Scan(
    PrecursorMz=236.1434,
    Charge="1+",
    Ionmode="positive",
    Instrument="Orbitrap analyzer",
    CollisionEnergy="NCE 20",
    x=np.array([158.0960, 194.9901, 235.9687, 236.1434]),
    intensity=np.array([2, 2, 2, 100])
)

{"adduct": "[M+H-H2O]+", "neutral_mass": "253.1467", "formula": "C17H19NO", "smiles": "OC(c1ccccc1)(c1ccccc1)C1CCCN1"}
